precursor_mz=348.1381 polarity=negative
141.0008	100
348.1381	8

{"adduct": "[M-H]-", "neutral_mass": "349.1460", "formula": "C17H23N3O3S", "precursor_ion": "C17H22N3O3S-", "smiles": "Cc1cc(NC(=O)CCCS(=O)(=O)c2ccccc2)n(C(C)C)n1", "instrument": "Orbitrap ID-X", "collision_energy": "20% (normalized)"}
